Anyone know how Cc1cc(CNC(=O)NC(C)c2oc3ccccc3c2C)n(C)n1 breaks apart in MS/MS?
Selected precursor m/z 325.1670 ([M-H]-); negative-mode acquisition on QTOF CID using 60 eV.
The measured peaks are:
strong (>30%): 133.0664 [C9H9O-]
medium (5-30%): 93.0326 197.0295
Collision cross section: 186.8
